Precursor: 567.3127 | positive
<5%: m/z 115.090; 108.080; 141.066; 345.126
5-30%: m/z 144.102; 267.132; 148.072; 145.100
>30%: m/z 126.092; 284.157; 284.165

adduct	[2M+H]+
formula	C13H21N3O4
precursor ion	C26H43N6O8+
fragments	267.132 C13H19N2O4+; 144.102 C7H14NO2+; 141.066 C6H9N2O2+; 126.092 C7H12NO+; 108.080 C7H10N+
groups	carboxylic acid; amide; urea; piperidine
smiles	NC(=O)C1CC(NC(=O)N2CCCC(CC(=O)O)C2)C1
instrument	Bruker timsTOF Pro 2
collision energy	stepped 20/40/60 eV
ccs	231.8
